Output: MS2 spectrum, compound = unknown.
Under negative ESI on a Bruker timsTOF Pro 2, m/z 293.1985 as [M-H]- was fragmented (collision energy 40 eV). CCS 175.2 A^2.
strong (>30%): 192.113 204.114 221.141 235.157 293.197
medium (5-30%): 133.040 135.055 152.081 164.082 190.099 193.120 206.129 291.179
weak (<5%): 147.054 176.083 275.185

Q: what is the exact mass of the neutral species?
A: 294.2056
Q: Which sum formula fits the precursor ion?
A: C15H25N4O2-
Q: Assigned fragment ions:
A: 204.114 C11H14N3O-; 192.113 C10H14N3O-; 164.082 C8H10N3O-
Q: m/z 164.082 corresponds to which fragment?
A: C8H10N3O-
Q: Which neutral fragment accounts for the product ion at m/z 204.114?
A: C4H11NO
Q: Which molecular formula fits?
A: C15H26N4O2
Q: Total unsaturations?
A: 5
Q: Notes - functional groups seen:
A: amide; alcohol; tertiary amine; piperidine; pyrazole
Q: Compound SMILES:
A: CCC(O)CN1CCCC(c2n[nH]cc2C(=O)N(C)C)C1
